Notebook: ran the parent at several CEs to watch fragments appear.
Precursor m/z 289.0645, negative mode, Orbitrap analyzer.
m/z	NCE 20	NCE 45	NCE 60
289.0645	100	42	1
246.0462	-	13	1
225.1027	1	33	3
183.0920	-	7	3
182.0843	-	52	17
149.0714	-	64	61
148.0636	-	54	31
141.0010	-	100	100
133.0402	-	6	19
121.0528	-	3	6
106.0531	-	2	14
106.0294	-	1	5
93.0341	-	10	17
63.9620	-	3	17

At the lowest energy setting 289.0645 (C14H13N2O3S-) is the base peak; at the highest, 141.0010 (C6H5O2S-) is.
ADDUCT	[M-H]-
FRAGMENTS	246.0462 C12H10N2O2S-; 149.0714 C8H9N2O-; 148.0636 C8H8N2O-; 141.0010 C6H5O2S-; 133.0402 C7H5N2O-; 106.0531 C6H6N2-; 63.9620 O2S-
FORMULA	C14H14N2O3S
SMILES	c1ccccc1S(=O)(=O)Nc1ccc(NC(C)=O)cc1
